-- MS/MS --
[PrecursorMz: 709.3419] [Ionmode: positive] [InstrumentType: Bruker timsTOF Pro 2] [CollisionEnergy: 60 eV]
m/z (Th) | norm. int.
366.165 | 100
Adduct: [2M+Na]+
Neutral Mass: 343.1757
Formula: C16H21N7O2
